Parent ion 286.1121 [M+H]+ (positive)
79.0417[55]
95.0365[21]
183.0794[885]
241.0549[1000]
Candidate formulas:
C14H15N5S (0.0 ppm), C13H17ClFN3O (+1.4 ppm), C9H18F2N3O3P (-2.0 ppm), C10H18ClF2N3O2 (-2.6 ppm); 14 CHNOPSFCl formulas within 5 ppm
Write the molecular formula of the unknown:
C14H15N5S
Sum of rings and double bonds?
10
2D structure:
c1ccc(C(=NNC(=S)N(C)C)c2ccccn2)nc1
What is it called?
Dp44mT
Instrument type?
Orbitrap ID-X
Which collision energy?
NCE 20%
